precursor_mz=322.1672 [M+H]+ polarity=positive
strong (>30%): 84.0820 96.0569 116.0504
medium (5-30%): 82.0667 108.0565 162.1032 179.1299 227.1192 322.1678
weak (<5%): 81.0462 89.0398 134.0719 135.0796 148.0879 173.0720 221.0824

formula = C18H19N5O
fragments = 162.1032 C9H12N3+; 116.0504 C8H6N+; 108.0565 C5H6N3+; 96.0569 C4H6N3+; 84.0820 C5H10N+
diagnostic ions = 84.0820 = tetrahydropyridinium (piperidine type)
smiles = N#Cc1ccc(CC(=O)N2CCC(Nc3cccnn3)CC2)cc1
instrument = Bruker timsTOF Pro 2
collision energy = 40 eV
ccs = 171.2
